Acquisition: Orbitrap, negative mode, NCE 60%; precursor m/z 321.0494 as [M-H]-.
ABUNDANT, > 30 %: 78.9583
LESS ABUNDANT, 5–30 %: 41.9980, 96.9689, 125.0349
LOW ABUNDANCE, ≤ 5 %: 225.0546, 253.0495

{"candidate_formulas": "C10H15N2O8P (+0.2 ppm), C21H10N2S (+0.6 ppm), C13H6N8O3 (+1.2 ppm), C11H21Cl2FO3S (-1.8 ppm), C11H11N6O4P (-3.9 ppm); 49 CHNOPSFCl formulas within 5 ppm", "formula": "C10H15N2O8P", "fragments": "41.9980 CNO-", "class": "Nucleosides, nucleotides, and analogues > Pyrimidine nucleotides", "np_class": "Carbohydrates / Nucleosides / Pyrimidine nucleos(t)ides", "smiles": "Cc1cn(C2CC(O)C(COP(=O)(O)O)O2)c(=O)[nH]c1=O", "name": "5'-Thymidylic acid", "reported_from": "Homo sapiens, Escherichia coli"}
